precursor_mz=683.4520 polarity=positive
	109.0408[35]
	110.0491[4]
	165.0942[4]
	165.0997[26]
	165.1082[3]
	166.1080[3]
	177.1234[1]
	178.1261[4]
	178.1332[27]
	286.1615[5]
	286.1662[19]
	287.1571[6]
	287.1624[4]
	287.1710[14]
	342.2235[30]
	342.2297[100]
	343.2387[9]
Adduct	[2M+H]+
Formula	C19H27N5O
Rdbe	9
Smiles	Cc1c(C(=O)N2CCN(Cc3ccncc3)CC2)cnn1C(C)(C)C
Instrument	Bruker timsTOF Pro 2
Collision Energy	20/40/60 eV combined
Ccs	289.4
